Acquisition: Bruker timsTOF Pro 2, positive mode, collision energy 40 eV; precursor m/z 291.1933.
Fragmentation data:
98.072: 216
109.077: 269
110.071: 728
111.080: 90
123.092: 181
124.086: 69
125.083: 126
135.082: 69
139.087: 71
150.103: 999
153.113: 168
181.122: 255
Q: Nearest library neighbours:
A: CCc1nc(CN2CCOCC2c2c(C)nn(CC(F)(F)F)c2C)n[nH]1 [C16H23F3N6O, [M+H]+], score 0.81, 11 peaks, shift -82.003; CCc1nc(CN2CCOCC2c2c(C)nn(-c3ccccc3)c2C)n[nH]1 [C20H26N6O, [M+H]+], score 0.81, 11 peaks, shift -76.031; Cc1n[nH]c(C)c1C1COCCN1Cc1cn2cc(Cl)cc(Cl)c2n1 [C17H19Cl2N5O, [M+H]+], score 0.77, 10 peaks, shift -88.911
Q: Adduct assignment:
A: [M+H]+
Q: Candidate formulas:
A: C14H22N6O (+1.8 ppm), C19H24F2 (+4.9 ppm), C9H22F4N6 (+6.3 ppm); 13 CHNOPSFCl formulas within 10 ppm
Q: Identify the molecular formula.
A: C14H22N6O
Q: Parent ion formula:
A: C14H23N6O+
Q: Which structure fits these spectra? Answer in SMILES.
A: CCc1nc(CN2CCOCC2c2c(C)n[nH]c2C)n[nH]1
